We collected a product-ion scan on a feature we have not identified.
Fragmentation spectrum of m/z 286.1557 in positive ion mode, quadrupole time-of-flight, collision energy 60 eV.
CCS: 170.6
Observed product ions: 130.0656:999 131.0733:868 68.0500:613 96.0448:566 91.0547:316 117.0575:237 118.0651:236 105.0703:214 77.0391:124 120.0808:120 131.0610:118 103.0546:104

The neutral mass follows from [M+H]+ as 286.1557 - 1.0073 = 285.1484 Da.
How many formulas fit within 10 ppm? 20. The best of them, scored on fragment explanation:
C9H19N9S 0.0 ppm, 87%
C7H21FN7O2P +2.1 ppm, 78%
C16H19N3O2 +2.4 ppm, 100%
C9H16FN9O +7.9 ppm, 100%
Fragment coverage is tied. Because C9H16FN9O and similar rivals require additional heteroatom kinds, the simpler C16H19N3O2 is chosen (+2.4 ppm; RDBE 9).
Product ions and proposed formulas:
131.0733 C9H9N+, loss of C7H11N2O2
130.0656 C9H8N+, loss of C7H12N2O2
96.0448 C5H6NO+, loss of C11H14N2O
91.0547 C7H7+, loss of C9H13N3O2; benzyl/tropylium
68.0500 C4H6N+, loss of C12H14N2O2
Assign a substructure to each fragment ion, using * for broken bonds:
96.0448 *c1oc(C)nc1C
91.0547 *Cc1ccccc1*
Our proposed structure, Cc1nc(C)c(C(=O)N2CCN(C)c3ccccc3C2)o1, matches the formula C16H19N3O2.
